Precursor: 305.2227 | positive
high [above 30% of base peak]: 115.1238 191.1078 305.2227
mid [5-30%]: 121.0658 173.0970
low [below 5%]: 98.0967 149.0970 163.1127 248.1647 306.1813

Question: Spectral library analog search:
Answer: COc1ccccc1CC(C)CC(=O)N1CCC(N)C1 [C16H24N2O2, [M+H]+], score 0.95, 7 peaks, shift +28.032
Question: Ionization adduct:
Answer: [M+H]+
Question: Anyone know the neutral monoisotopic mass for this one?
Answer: 304.2151
Question: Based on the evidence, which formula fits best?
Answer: C18H28N2O2
Question: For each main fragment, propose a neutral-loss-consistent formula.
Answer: 191.1078 C12H15O2+; 121.0658 C8H9O+; 115.1238 C6H15N2+
Question: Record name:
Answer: 1-(3,5-dimethylpiperazin-1-yl)-4-(2-methoxyphenyl)-3-methylbutan-1-one
Question: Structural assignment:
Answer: COc1ccccc1CC(C)CC(=O)N1CC(C)NC(C)C1
Question: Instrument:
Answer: Bruker timsTOF Pro 2
Question: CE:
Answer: 20 eV
Question: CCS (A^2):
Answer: 174.2
